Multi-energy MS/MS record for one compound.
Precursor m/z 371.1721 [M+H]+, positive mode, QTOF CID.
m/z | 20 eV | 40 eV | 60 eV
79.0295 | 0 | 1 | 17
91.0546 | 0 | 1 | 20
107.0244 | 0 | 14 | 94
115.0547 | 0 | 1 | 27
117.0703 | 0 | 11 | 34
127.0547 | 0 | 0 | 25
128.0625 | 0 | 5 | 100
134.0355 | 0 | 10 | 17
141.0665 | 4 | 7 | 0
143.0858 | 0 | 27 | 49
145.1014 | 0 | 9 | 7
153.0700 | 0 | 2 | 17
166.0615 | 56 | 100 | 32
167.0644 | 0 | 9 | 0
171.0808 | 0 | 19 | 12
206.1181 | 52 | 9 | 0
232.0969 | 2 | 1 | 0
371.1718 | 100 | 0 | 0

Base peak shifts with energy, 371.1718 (C19H23N4O4+) first, then 128.0625 (C10H8+) at the top of the ramp.
fragments: 206.1181 C12H16NO2+; 171.0808 C12H11O+; 166.0615 C7H8N3O2+; 153.0700 C12H9+; 143.0858 C11H11+; 134.0355 C6H4N3O+; 128.0625 C10H8+; 127.0547 C10H7+
formula: C19H22N4O4
smiles: COCc1cc(NC(=O)N2CCC(c3ccccc3C(=O)O)CC2)ncn1
